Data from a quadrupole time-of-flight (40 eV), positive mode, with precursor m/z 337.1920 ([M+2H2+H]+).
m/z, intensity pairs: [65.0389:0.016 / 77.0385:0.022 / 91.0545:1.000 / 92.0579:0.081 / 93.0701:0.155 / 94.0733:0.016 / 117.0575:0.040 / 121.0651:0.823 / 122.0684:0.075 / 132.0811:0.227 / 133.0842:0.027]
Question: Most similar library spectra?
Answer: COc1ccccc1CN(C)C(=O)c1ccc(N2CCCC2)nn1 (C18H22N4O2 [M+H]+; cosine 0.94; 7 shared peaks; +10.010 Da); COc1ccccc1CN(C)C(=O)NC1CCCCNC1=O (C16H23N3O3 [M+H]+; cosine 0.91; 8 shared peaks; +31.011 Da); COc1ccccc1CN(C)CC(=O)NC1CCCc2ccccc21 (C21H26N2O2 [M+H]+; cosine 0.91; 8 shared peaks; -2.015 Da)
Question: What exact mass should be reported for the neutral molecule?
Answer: 332.1536
Question: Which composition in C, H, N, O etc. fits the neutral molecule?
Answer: C18H21FN2O3
Question: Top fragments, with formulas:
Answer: 132.0811 C9H10N+, 121.0651 C8H9O+, 91.0545 C7H7+
Question: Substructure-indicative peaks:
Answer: 77.0385 = phenyl
Question: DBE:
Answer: 9
Question: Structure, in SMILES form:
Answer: C(=O)(C(C)Oc1cccc(F)c1)N1CCOCC1c1cccn1C
